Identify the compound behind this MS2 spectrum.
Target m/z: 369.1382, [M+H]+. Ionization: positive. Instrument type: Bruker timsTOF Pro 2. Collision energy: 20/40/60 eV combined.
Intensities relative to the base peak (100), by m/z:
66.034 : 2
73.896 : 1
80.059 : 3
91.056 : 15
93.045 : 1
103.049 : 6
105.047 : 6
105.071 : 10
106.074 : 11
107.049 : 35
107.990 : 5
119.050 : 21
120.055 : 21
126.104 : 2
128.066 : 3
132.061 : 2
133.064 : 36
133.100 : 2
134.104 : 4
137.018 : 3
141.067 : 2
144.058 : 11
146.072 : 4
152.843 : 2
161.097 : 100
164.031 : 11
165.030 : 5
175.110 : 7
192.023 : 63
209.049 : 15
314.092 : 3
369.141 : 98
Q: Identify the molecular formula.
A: C19H20N4O2S
Q: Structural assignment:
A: Cn1cc(-c2nc(C(=O)NC3CC(C)(C)Oc4ccccc43)cs2)cn1
